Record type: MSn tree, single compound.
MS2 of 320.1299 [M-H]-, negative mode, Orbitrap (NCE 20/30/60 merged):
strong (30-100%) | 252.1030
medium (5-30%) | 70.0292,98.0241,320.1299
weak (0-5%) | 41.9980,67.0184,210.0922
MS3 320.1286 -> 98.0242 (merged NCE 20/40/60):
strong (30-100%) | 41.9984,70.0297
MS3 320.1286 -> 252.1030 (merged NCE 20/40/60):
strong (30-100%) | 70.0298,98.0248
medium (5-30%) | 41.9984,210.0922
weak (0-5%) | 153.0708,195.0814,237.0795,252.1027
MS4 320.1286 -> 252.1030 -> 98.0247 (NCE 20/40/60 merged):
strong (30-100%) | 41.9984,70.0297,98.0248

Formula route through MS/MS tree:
C20H18NO3- -(C16H14O)-> C4H4NO2-
C20H18NO3- -(C4H4O)-> C16H14NO2- -(C12H10)-> C4H4NO2-
Question: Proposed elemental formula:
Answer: C20H19NO3
Question: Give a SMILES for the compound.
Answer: c1ccoc1C(C)(O)CNC(=O)c1ccc(-c2ccccc2)cc1
